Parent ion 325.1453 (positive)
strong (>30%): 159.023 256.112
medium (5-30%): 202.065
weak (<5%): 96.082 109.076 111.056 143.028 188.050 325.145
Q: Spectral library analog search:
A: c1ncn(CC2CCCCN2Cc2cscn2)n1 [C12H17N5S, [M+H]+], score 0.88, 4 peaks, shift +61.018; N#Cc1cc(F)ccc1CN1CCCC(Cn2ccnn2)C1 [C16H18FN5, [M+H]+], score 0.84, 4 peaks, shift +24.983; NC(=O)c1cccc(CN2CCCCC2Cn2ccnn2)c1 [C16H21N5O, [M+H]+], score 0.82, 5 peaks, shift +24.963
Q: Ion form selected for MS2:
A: [M+H]+
Q: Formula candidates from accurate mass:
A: C8H15F3N10O (-0.7 ppm), C12H25ClN4O2S (-2.0 ppm), C13H20N6O2S (+3.6 ppm), C12H21F5O4 (+6.2 ppm), C14H21N4O3P (+8.9 ppm); 47 CHNOPSFCl formulas within 10 ppm
Q: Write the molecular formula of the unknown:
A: C13H20N6O2S
Q: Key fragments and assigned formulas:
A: 256.112 C11H18N3O2S+; 202.065 C7H12N3O2S+; 96.082 C6H10N+
Q: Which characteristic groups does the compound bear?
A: sulfonamide, pyrazole
Q: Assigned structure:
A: Cc1nn(C)cc1S(=O)(=O)N1CCCC(n2ccnn2)CC1
Q: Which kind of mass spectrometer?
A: Bruker timsTOF Pro 2
Q: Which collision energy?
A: stepped 20/40 eV
Q: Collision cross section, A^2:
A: 173.9
